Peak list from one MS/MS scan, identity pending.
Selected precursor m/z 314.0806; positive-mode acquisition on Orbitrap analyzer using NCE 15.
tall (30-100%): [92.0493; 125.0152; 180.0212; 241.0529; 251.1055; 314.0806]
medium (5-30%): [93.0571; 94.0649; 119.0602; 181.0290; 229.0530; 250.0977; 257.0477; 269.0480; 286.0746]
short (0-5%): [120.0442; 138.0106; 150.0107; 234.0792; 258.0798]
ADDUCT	[M+H]+
PRECURSOR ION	C15H13ClN5O+
FORMULA	C15H12ClN5O
GROUPS	amide; benzene ring; aryl chloride
SMILES	O=C(NCc1ccccc1Cl)c1nnn(-c2ccccc2)n1
